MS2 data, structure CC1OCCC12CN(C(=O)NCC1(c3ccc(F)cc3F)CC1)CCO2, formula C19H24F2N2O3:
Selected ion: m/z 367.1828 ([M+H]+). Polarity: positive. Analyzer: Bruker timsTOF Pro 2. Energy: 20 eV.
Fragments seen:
> 30 %: 97.0652 [C6H9O+] / 158.1184 [C8H16NO2+] / 367.1833 [C19H25F2N2O3+]
5–30 %: 74.0603 [C3H8NO+] / 114.0917 [C6H12NO+] / 140.1079 [C8H14NO+] / 142.0504 / 184.0973 [C9H14NO3+] / 253.1143 [C13H15F2N2O+] / 271.1258 [C13H17F2N2O2+] / 349.1725 [C19H23F2N2O2+]
≤ 5 %: 283.1264 [C14H17F2N2O2+]
CCS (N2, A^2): 181.9
